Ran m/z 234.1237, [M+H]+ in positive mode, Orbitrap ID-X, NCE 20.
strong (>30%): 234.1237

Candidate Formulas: C12H15N3O2 (0.0 ppm), C7H16ClN7 (+3.7 ppm), C9H16FN3O3 (-4.9 ppm)
Formula: C12H15N3O2
